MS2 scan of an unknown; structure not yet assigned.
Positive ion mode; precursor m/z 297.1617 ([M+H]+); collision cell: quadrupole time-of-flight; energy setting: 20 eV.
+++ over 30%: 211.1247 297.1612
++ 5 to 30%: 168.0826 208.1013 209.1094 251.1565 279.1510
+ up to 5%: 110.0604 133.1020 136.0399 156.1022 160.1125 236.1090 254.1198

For [M+H]+ the neutral molecule weighs 297.1617 - 1.0073 = 296.1544.
Accurate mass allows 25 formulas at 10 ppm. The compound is C15H21FN2O3 (+2.7 ppm, 6 rings plus double bonds).
Key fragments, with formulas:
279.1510 C15H20FN2O2+, loss of water (H2O)
251.1565 C14H20FN2O+, loss of CH2O2
211.1247 C11H16FN2O+, loss of C4H6O2
209.1094 C11H14FN2O+, loss of C4H8O2
208.1013 C11H13FN2O+, loss of C4H9O2
168.0826 C9H11FNO+, loss of C6H11NO2
These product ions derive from COc1cccc(F)c1N1CCN(C(=O)C(C)(C)O)CC1, molecular formula C15H21FN2O3.
